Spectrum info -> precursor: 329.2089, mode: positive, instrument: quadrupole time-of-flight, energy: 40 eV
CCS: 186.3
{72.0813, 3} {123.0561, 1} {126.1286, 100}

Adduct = [M+H]+
Formula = C17H24N6O
Fragments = 126.1286 C8H16N+
Smiles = CC(C(=O)NCc1nc(-c2cccnc2)n[nH]1)N1CCCCCC1
